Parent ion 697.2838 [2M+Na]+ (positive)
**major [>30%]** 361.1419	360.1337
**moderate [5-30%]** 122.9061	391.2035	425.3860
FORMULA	C16H23N3O3S
PRECURSOR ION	C32H46N6NaO6S2+
INSTRUMENT	Bruker timsTOF Pro 2
COLLISION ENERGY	40 eV
CCS	271.5
